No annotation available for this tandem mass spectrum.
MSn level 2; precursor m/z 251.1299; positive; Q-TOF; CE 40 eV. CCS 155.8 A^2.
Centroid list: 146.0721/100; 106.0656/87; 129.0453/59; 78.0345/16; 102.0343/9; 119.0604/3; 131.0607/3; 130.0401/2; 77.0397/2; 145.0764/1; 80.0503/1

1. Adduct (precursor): [M+H]+
2. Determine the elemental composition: C15H14N4
3. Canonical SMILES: CC(Nc1ncnc2ccccc12)c1ccccn1
